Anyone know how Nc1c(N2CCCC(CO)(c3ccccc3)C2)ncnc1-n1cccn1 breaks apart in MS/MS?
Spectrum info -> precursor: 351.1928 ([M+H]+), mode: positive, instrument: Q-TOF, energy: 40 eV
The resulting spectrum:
tall, above 30% of base peak: 91.0544 129.0705 172.0622 189.0891 214.1047 241.1203 242.1266 333.1821. medium, 5-30%: 136.0621 162.0784 177.0887 215.1136.
CCS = 181.3
